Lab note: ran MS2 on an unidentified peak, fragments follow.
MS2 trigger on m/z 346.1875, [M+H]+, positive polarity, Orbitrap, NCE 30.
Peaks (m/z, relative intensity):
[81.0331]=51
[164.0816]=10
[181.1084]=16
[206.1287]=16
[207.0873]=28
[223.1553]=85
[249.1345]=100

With [M+H]+ as the ion type, we get M = 346.1875 - 1.0073 = 345.1802.
Mass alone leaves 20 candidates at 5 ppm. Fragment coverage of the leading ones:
C17H23N5O3 +0.4 ppm, 100%
C17H31NO2S2 +1.7 ppm, 91%
C12H24ClN9O +2.9 ppm, 100%
C11H24N9O2P +3.4 ppm, 100%
Coverage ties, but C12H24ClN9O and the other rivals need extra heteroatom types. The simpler C17H23N5O3 is right (+0.4 ppm; RDBE 9).
Identify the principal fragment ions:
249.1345 C12H17N4O2+, loss of C5H7NO
223.1553 C11H19N4O+, loss of C6H5NO2
207.0873 C9H11N4O2+, loss of C8H13NO
206.1287 C11H16N3O+, loss of C6H8N2O2
81.0331 C5H5O+, loss of C12H19N5O2
Compound: 1-[(FURAN-2-YL)METHYL]-3-[1-(3-PROPOXYPYRAZIN-2-YL)PYRROLIDIN-3-YL]UREA. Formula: C17H23N5O3. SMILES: CCCOc1nccnc1N1CCC(NC(=O)NCc2ccco2)C1.
Heads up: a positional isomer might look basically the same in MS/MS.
